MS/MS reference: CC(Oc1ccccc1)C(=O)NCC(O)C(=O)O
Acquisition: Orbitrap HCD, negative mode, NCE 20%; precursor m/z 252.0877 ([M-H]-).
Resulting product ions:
[44.9977, 4] CHO2-|[89.0239, 4] C3H5O3-|[92.0501, 4]|[93.0341, 9] C6H5O-|[104.0348, 8] C3H6NO3-|[164.0710, 9] C9H10NO2-
[180.0660, 6]|[252.0870, 100] C12H14NO5-
